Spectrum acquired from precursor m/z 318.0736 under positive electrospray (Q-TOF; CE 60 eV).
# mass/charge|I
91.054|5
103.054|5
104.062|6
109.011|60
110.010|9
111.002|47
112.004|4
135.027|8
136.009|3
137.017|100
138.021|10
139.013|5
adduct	[M+H]+
formula	C15H15N3OS2
smiles	O=C(Cc1cn2ccsc2n1)NCCSc1ccccc1
